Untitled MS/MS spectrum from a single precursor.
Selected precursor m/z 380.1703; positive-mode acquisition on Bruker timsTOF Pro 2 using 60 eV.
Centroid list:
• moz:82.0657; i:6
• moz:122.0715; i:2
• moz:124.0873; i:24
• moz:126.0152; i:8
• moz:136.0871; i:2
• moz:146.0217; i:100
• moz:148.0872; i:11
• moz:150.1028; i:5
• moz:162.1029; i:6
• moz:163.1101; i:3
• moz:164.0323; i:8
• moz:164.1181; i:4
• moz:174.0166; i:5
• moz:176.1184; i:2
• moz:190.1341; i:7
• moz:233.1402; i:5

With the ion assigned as [M+H]+, the free molecule has mass 380.1703 - 1.0073 = 379.1630.
Taking C18H20F3N5O from the 77 candidates at 10 ppm (+2.7 ppm error, RDBE 10).
Formulas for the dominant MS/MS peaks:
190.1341 C11H16N3+, loss of C7H5F3N2O
162.1029 C9H12N3+, loss of C9H9F3N2O
148.0872 C8H10N3+, loss of C10H11F3N2O
146.0217 C6H3F3N+, loss of C12H18N4O
126.0152 C6H2F2N+, loss of C12H19FN4O
124.0873 C6H10N3+, loss of C12H11F3N2O
82.0657 C5H8N+, loss of C13H13F3N4O
Which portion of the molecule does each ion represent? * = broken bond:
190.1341 *CCC(CC*)c1nnc2n1CCCC2
146.0217 *c1ccc(C(F)(F)F)cn1
124.0873 *c1nnc2n1CCCC2
82.0657 *C1CCN(*)CC1
Everything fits 2-(4-{5H,6H,7H,8H-[1,2,4]triazolo[4,3-a]pyridin-3-yl}piperidine-1-carbonyl)-5-(trifluoromethyl)pyridine, C18H20F3N5O, SMILES O=C(c1ccc(C(F)(F)F)cn1)N1CCC(c2nnc3n2CCCC3)CC1.
